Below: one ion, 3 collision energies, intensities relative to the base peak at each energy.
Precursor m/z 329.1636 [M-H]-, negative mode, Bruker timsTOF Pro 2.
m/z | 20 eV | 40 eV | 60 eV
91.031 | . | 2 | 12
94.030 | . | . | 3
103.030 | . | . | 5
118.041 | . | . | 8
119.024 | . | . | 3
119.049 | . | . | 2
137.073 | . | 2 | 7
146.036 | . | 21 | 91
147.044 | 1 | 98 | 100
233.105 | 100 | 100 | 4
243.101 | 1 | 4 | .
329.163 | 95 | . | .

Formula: C17H22N4O3
Smiles: CC(c1nc(-c2cc(CN3CCOCC3)c[nH]c2=O)no1)C1CC1
